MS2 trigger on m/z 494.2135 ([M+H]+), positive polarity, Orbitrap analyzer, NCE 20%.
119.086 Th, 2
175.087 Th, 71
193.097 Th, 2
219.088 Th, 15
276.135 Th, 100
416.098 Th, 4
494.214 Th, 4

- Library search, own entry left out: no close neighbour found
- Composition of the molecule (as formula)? C24H27N7O5
- Give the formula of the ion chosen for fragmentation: C24H28N7O5+
- Count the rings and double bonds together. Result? 15
- SMILES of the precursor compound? COCCNc1cc(NC(=O)N2CCCc3cc(CN4CCOCC4=O)c(C=O)nc32)ncc1C#N
- What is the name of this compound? FGFR4-IN-1
